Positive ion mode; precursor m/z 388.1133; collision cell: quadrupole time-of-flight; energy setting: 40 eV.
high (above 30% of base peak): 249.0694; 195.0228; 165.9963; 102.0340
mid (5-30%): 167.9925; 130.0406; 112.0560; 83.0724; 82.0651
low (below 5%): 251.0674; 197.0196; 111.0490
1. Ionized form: [M+H]+
2. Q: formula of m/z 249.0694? C12H13N2O2S+
3. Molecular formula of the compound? C19H18FN3O3S
4. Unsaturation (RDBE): 12
5. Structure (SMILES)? N#Cc1ccc(S(=O)(=O)N2CCC(C(=O)Nc3ccc(F)cc3)CC2)cc1
